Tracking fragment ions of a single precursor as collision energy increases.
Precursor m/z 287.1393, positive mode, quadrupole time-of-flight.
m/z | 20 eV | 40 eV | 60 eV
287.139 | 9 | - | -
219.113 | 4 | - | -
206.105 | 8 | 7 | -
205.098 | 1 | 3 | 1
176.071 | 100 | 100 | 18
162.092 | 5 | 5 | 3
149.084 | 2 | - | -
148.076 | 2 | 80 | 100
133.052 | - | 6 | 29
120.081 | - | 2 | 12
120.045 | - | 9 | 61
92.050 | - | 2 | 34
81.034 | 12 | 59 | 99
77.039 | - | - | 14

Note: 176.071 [C10H10NO2+] is the top peak at low CE, replaced by 148.076 [C9H10NO+] once the energy is high.
1. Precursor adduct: [M+H]+
2. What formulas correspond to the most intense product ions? 176.071 C10H10NO2+; 148.076 C9H10NO+; 133.052 C8H7NO+; 120.081 C8H10N+; 120.045 C7H6NO+; 92.050 C6H6N+; 81.034 C5H5O+; 77.039 C6H5+
3. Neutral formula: C16H18N2O3
4. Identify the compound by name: N-[(furan-2-yl)methyl]-N,4-dimethyl-3,4-dihydro-2H-1,4-benzoxazine-6-carboxamide
5. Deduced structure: CN(Cc1ccco1)C(=O)c1ccc2c(c1)N(C)CCO2
